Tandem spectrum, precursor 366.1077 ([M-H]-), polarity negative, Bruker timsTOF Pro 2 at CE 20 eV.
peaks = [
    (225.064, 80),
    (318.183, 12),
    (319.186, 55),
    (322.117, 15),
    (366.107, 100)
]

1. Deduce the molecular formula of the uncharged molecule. C17H16F3N3O3
2. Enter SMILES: Cc1ccccc1-n1ncc(C(=O)N2CCC(C(=O)O)C2)c1C(F)(F)F
